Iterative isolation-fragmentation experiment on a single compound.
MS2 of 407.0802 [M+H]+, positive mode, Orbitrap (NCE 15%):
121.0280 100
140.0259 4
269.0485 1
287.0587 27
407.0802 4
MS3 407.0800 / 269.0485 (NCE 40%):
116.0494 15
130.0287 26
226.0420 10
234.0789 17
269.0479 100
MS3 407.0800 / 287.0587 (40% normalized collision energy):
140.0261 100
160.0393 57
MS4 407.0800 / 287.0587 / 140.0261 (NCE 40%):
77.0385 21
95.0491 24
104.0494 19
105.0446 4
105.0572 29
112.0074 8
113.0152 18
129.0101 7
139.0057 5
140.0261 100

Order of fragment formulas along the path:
C22H16ClN2O4+, minus C7H6O3 gives C15H10ClN2O+
C22H16ClN2O4+, minus C7H4O2 gives C15H12ClN2O2+, minus C8H5NO2 gives C7H7ClN+
{"formula": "C22H15ClN2O4", "smiles": "O=C(Nc1ccc(Cl)cc1CN1C(=O)c2ccccc2C1=O)c1ccccc1O", "name": "CPPHA"}
